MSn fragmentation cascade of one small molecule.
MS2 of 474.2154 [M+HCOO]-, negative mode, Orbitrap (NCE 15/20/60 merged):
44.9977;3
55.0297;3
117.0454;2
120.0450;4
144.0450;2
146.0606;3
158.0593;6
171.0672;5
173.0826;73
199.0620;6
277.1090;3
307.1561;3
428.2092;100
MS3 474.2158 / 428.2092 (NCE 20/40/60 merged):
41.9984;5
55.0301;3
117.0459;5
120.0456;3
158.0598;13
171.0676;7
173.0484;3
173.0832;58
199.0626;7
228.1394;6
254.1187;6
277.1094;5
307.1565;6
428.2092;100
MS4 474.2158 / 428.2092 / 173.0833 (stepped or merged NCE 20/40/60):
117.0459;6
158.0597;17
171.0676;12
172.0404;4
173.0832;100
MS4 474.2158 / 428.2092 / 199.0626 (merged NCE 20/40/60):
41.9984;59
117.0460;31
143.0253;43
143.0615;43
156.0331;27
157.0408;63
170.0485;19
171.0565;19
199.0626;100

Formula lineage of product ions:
C26H28N5O4-, minus CH2O2 gives C25H26N5O2-, minus C16H17NO2 gives C9H9N4-
C26H28N5O4-, minus CH2O2 gives C25H26N5O2-, minus C15H19NO gives C10H7N4O-
formula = C25H27N5O2
smiles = Cn1cnnc1-c1cccc(NC(=O)C2CC3CCCCC3N2C(=O)c2ccccc2)c1
